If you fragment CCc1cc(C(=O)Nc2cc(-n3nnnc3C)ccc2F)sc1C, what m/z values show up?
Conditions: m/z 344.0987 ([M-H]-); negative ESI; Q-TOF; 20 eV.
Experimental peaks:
146.048|0.15  190.042|0.18  281.065|0.29  295.080|0.04  296.088|0.83  316.093|0.16  324.094|0.95  344.100|1.00
CCS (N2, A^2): 186.3
